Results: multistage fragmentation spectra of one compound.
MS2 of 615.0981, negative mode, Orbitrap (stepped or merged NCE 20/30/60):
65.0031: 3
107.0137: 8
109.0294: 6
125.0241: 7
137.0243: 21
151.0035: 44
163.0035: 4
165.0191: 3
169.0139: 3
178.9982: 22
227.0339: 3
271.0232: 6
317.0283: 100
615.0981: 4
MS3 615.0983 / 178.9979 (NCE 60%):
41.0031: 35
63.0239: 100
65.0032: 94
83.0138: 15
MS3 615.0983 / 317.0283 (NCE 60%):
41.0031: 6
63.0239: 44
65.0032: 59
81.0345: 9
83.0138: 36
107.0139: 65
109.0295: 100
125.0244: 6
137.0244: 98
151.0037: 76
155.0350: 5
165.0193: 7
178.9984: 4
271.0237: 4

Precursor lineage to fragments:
C28H23O16-, minus C20H20O11 gives C8H3O5-
C28H23O16-, minus C13H14O8 gives C15H9O8-
Which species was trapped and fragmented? [M-H]-. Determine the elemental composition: C28H24O16. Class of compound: Flavonoids / Flavonoid glycosides. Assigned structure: C1(Oc2c(-c3cc(O)c(O)c(O)c3)oc3cc(O)cc(O)c3c2=O)OC(C)C(O)C(O)C1OC(=O)c1cc(O)c(O)c(O)c1. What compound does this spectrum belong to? Gallomyricitrin.
